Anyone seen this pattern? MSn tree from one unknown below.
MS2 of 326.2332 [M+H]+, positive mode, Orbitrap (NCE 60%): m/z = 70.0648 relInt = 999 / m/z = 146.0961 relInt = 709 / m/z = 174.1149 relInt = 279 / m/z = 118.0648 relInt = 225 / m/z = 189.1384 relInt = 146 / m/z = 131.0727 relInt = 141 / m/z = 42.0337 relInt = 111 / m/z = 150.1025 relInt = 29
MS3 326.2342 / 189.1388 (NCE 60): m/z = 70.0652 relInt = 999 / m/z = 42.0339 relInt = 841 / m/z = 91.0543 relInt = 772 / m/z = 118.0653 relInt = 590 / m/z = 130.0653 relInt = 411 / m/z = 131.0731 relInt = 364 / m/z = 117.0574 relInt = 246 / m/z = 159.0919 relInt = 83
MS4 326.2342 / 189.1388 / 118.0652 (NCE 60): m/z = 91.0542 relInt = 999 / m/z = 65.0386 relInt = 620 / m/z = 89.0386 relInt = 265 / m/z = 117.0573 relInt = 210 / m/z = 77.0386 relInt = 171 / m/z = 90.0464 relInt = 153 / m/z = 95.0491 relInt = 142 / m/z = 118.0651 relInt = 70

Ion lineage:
C19H28N5+, minus C7H11N3 gives C12H17N2+, minus C4H9N gives C8H8N+
Empirical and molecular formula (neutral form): C19H27N5. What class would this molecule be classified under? Diazinanes / Piperazines. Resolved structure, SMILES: Cc1ccccc1N1CCN(CCc2nnc3n2CCCC3)CC1. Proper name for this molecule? Dapiprazole.
